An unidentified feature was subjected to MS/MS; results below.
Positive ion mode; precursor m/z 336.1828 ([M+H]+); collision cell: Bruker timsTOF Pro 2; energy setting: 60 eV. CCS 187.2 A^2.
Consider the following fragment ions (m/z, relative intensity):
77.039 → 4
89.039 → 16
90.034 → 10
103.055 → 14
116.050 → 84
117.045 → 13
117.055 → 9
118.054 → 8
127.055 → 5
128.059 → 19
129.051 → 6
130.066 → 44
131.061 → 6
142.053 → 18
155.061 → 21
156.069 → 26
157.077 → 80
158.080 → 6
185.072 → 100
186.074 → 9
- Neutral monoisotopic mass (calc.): 335.1746
- What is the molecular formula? C19H21N5O
- double_bond_equivalents: 12
- What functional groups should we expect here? amide, benzene ring, pyrrolidine, pyrazole
- What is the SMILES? Cc1ccnn1-c1ccc(C(=O)N2CCCC2Cn2cccn2)cc1
